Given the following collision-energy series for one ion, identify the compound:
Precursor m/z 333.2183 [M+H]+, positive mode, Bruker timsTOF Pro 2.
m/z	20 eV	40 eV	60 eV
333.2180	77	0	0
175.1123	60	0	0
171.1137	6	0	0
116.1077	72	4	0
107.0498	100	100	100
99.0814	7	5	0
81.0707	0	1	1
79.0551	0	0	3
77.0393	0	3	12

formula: C19H28N2O3
smiles: CC(NC(=O)NCc1ccc(OC2CCCC2)cc1)C1CCOC1
name: 1-{[4-(cyclopentyloxy)phenyl]methyl}-3-[1-(oxolan-3-yl)ethyl]urea
